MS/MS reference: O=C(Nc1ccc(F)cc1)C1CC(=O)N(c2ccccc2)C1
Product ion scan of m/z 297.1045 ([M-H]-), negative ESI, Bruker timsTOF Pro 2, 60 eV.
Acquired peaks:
{"peaks": [[110.0410,100],[136.0202,19],[164.0522,19],[92.0505,11],[162.0366,10],[134.0408,7],[95.0303,6],[90.0347,5],[126.0344,5],[116.0133,3],[149.0272,2]]}
